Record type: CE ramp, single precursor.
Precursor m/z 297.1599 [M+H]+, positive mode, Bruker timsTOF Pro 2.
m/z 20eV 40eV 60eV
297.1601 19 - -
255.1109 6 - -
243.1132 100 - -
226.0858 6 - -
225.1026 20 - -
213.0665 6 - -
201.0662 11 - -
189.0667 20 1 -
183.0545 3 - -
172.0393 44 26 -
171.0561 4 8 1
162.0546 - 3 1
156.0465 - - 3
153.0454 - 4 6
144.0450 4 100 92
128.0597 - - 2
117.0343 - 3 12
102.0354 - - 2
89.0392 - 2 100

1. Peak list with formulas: 243.1132 C14H15N2O2+, 225.1026 C14H13N2O+, 201.0662 C11H9N2O2+, 189.0667 C10H9N2O2+, 172.0393 C10H6NO2+, 144.0450 C9H6NO+
2. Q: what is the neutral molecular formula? C18H20N2O2
3. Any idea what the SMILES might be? c1ccc2c(=O)[nH]c(C(=O)N(CC3CC3)CC3CC3)cc2c1
4. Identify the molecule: N,N-bis(cyclopropylmethyl)-1-oxo-1,2-dihydroisoquinoline-3-carboxamide
